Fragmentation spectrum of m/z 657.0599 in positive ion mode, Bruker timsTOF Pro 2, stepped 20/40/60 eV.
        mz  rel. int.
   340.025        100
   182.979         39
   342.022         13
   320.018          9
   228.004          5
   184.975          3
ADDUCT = [2M+Na]+
FORMULA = C13H13F2NO2S2
